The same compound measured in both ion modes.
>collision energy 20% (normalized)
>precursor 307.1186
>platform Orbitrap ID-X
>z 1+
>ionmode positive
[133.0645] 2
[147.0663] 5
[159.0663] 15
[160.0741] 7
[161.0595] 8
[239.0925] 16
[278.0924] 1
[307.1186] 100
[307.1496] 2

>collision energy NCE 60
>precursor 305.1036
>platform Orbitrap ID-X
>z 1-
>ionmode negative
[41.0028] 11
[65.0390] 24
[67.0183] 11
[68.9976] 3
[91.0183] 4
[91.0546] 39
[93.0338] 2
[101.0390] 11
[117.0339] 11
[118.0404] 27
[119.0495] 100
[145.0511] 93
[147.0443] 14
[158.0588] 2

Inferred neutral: 306.1113 from 307.1186 as [M+H]+; 306.1109 from 305.1036 as [M-H]-
- Neutral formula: C17H14N4O2
- Assigned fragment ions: from the [M+H]+ precursor, 239.0925 C13H11N4O+, 161.0595 C10H9O2+, 160.0741 C8H8N4+, 159.0663 C8H7N4+, 147.0663 C7H7N4+
- Resolved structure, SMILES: c1coc(C(CNc2ncnc3cnccc23)c2ccco2)c1
